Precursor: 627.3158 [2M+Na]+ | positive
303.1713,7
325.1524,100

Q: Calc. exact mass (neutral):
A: 302.1630
Q: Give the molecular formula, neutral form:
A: C17H22N2O3
Q: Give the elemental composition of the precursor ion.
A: C34H44N4NaO6+
Q: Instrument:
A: Bruker timsTOF Pro 2
Q: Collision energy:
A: 20 eV
Q: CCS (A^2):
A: 244.4
